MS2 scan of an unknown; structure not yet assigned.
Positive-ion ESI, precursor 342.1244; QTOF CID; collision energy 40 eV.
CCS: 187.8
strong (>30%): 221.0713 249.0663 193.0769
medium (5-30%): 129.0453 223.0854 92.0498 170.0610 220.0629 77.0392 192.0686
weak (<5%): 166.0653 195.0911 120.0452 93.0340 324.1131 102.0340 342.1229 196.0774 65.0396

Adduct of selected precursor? [M+H]+. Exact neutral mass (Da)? 341.1164. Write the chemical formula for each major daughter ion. 249.0663 C15H9N2O2+, 223.0854 C14H11N2O+, 221.0713 C14H9N2O+, 193.0769 C13H9N2+, 129.0453 C8H5N2+. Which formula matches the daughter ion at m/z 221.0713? C14H9N2O+. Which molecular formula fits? C21H15N3O2. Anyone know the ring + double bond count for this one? 16. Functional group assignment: amide, benzene ring. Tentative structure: O=C(Nc1ccccc1)c1cccc(Oc2cnc3ccccc3n2)c1.
